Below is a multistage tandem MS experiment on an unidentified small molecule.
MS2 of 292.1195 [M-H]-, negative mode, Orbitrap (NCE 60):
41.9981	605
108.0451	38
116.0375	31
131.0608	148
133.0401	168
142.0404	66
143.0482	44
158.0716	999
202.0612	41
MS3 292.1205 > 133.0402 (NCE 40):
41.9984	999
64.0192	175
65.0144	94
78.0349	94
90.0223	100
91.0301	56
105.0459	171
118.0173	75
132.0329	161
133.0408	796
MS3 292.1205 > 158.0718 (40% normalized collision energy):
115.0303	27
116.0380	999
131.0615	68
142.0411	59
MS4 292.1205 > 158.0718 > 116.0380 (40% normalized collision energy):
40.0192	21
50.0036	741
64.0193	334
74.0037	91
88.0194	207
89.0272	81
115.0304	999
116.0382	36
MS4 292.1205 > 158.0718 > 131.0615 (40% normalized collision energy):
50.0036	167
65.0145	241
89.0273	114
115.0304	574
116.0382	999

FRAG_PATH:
C16H14N5O- -(C9H9N3)-> C7H5N2O-
C16H14N5O- -(C7H6N2O)-> C9H8N3- -(C2H4N)-> C7H4N2-
C16H14N5O- -(C7H6N2O)-> C9H8N3- -(CHN)-> C8H7N2-
formula: C16H15N5O
smiles: n1ccc(NC(=O)c2cncc(-c3cnn(C)c3)c2)cc1C
